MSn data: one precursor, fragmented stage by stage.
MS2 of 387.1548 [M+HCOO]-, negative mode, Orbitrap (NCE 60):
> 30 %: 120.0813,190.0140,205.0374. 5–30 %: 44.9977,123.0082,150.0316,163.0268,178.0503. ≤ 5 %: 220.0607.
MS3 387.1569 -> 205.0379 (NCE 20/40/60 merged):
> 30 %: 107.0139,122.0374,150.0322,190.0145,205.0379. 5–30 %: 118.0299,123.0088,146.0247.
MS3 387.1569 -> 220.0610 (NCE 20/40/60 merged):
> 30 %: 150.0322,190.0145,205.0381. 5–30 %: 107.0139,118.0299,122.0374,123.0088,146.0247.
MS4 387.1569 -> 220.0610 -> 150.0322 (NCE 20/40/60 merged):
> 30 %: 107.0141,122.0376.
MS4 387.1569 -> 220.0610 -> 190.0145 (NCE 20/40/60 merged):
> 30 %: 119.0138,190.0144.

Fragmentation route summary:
C20H23N2O6- -(C10H16NO2)-> C10H7NO4-
C20H23N2O6- -(C9H13NO2)-> C11H10NO4- -(C3H4NO)-> C8H6O3-
C20H23N2O6- -(C9H13NO2)-> C11H10NO4- -(C2H6)-> C9H4NO4-
formula: C19H22N2O4
smiles: COc1ccc(C(=O)NCC(=O)Nc2cc(C)cc(C)c2)cc1OC
